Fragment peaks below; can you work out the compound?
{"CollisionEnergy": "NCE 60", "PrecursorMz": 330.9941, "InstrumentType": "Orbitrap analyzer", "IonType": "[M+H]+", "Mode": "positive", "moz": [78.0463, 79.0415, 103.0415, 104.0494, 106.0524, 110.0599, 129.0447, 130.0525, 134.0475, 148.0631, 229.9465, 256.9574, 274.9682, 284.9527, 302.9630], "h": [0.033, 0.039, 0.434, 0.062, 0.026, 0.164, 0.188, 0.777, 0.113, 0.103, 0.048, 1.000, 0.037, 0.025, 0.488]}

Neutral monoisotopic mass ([M+H]+): 330.9941 - 1.0073 = 329.9868 Da
Elemental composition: C11H11IN2O2, +0.9 ppm, RDBE 7.
Interpreting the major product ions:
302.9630 C9H8IN2O2+, loss of ethylene (C2H4)
274.9682 C8H8IN2O+, loss of C3H4O
256.9574 C8H6IN2+, loss of C3H6O2
148.0631 C8H8N2O+, loss of C3H4IO
130.0525 C8H6N2+, loss of C3H6IO2
129.0447 C8H5N2+, loss of C3H7IO2
Taken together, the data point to CCOC(=O)c1nc2cc(C)ccn2c1I (C11H11IN2O2).
